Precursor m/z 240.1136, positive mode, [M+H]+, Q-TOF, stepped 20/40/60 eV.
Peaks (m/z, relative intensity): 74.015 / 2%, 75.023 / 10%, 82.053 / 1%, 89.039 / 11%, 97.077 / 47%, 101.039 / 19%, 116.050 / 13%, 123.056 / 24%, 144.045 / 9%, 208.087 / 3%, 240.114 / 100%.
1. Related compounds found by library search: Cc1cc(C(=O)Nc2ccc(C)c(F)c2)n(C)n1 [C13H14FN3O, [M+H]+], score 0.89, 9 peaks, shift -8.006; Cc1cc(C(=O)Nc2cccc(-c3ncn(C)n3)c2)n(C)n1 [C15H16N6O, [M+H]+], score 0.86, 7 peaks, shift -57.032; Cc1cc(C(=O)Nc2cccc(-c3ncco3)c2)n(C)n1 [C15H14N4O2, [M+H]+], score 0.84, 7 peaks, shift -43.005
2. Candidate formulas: C6H15ClFN7 (+0.7 ppm), C14H13N3O (+1.9 ppm), C11H14FN3O2 (-2.8 ppm), C9H13F4N3 (+7.4 ppm), C8H15F2N3O3 (-7.6 ppm); 10 CHNOPSFCl formulas within 10 ppm
3. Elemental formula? C14H13N3O
4. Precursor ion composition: C14H14N3O+
5. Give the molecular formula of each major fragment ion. 123.056 C6H7N2O+, 116.050 C8H6N+, 101.039 C8H5+, 97.077 C5H9N2+, 75.023 C6H3+
6. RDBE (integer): 10
7. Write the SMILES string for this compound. C#Cc1cccc(NC(=O)c2cc(C)nn2C)c1
